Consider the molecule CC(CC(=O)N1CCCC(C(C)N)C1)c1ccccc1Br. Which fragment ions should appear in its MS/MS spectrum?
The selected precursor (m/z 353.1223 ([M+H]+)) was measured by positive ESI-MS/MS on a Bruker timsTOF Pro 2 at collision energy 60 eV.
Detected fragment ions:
high [>30%] at m/z 104.0628 182.9813 168.9657 103.0551.
mid [5-30%] at m/z 112.1129 78.0464 84.0811.
low [<5%] at m/z 77.0390 90.0474.
CCS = 166.9
